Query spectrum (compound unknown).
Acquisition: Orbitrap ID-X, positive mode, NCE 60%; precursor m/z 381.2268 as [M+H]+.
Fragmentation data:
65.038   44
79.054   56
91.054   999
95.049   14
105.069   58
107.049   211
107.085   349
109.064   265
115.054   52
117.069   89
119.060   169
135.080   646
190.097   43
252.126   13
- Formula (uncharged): C22H28N4O2
- Detected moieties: amide, secondary amine, aniline nitrogen, benzene ring, pyridine, pyrrolidine
- Identity: N-CYCLOPROPYL-6-(3-{[(2-ETHOXYPHENYL)METHYL]AMINO}PYRROLIDIN-1-YL)PYRIDINE-3-CARBOXAMIDE
- Write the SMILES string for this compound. CCOc1ccccc1CNC1CCN(c2ccc(C(=O)NC3CC3)cn2)C1
